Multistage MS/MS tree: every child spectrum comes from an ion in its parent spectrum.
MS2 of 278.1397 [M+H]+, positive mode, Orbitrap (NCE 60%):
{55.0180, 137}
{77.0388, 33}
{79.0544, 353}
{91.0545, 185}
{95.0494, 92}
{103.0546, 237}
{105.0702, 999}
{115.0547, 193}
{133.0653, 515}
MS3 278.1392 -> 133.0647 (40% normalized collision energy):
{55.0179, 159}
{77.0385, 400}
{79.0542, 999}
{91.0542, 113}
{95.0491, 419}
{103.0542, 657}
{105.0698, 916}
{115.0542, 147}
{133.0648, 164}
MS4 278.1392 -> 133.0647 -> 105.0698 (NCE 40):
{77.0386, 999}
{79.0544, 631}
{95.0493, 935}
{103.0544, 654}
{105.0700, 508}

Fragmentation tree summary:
C15H20NO4+ -(C6H11NO3)-> C9H9O+ -(CO)-> C8H9+
Formula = C15H19NO4
Smiles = CCc1ccccc1C(=O)N1CCC(OC)(C(=O)O)C1
Name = 1-(2-ethylbenzoyl)-3-methoxypyrrolidine-3-carboxylic acid
